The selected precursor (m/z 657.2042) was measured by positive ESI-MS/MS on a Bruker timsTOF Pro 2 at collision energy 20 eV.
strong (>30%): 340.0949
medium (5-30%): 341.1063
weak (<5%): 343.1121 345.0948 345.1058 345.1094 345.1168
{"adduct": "[2M+Na]+", "formula": "C17H16FNO4"}
